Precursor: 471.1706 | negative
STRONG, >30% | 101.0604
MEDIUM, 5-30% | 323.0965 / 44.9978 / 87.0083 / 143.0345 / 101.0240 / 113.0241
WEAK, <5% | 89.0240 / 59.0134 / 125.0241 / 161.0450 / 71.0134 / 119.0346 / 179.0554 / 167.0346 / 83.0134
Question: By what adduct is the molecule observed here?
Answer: [M+HCOO]-
Question: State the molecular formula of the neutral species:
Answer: C17H30O12
Question: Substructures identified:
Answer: ester, alcohol, glycoside
Question: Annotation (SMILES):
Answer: CCC(C)C(=O)OC1C(OC2OC(CO)C(O)C(O)C2O)OC(CO)C(O)C1O
Question: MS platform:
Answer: Orbitrap ID-X
Question: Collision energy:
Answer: NCE 30%
